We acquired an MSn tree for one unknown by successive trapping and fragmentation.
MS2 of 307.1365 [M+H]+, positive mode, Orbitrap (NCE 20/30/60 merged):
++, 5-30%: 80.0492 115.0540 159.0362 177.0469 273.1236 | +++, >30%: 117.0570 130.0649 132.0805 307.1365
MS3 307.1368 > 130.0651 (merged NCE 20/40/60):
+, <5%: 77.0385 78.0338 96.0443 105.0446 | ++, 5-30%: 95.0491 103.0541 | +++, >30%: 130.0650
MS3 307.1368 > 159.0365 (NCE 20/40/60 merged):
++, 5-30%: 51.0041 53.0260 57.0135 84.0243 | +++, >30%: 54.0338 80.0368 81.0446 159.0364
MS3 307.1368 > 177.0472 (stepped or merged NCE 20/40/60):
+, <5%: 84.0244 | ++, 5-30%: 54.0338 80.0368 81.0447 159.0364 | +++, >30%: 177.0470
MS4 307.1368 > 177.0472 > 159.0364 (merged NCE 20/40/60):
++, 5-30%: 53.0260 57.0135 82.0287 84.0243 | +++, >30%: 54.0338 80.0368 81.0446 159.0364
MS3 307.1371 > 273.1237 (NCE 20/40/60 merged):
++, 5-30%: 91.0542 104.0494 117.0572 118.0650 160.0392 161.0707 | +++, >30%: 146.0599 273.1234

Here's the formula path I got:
C15H17F2N4O+ -(C6H9F2N3O)-> C9H8N+
C15H17F2N4O+ -(C9H12N2)-> C6H5F2N2O+
Question: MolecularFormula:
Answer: C15H16F2N4O
Question: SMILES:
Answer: Cn1nc(C(=O)NC(c2cccnc2)C2CC2)cc1C(F)F
